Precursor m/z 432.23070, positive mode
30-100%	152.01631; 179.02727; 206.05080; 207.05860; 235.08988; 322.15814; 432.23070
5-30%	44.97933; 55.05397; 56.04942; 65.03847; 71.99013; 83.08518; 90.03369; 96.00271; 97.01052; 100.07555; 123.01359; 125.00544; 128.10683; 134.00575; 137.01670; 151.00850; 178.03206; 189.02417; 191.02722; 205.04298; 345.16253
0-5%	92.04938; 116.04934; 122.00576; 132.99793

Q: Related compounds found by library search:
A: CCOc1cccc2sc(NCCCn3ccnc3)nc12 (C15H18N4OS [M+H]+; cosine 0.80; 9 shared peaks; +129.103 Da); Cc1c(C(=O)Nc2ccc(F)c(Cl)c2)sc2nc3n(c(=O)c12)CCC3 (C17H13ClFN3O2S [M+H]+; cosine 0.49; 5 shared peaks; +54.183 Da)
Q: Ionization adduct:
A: [M+H]+
Q: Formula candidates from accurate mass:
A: C15H29N9O6 (-1.5 ppm), C25H34ClNO3 (+1.6 ppm), C23H33N3O3S (-1.9 ppm), C16H39ClN5O2PS (-3.8 ppm), C17H39Cl2N5OS (-4.2 ppm); 51 CHNOPSFCl formulas within 5 ppm
Q: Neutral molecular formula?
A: C23H33N3O3S
Q: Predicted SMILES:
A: N(CCCN1CCOCC1)(C(=O)C1CCCCC1)c1nc2c(OCC)cccc2s1
Q: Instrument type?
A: Orbitrap ID-X, MSn scans merged into one pseudo-MS2
Q: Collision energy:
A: NCE 20/30/40/60 merged
